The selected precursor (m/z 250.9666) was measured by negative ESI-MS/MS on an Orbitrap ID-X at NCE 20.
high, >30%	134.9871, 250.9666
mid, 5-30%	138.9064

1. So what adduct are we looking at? [M-H]-
2. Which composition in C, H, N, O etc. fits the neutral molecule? C12H6Cl2O2
